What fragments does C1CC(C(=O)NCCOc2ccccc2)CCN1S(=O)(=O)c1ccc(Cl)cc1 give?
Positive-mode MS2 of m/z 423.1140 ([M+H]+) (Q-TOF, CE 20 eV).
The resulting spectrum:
138.092	20
174.962	3
203.989	13
258.036	64
286.031	60
329.073	100
405.104	3
423.115	84
CCS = 197.5
